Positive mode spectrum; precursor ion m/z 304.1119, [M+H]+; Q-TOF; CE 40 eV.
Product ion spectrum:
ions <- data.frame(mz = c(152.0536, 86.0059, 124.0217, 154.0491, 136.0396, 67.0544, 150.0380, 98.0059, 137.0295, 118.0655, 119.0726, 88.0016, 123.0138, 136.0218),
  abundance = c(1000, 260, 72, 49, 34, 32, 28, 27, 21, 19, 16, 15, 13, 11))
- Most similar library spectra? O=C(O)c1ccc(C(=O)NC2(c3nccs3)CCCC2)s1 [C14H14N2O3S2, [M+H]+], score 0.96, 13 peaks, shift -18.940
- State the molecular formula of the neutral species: C15H17N3O2S
- Main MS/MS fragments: 152.0536 C8H10NS+, 136.0396 C7H6NO2+, 124.0217 C6H6NS+, 86.0059 C3H4NS+, 67.0544 C5H7+
- Substructures: amide, thiazole
- Structure, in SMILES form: O=C(NC1(c2nccs2)CCCC1)c1cc(C2CC2)on1
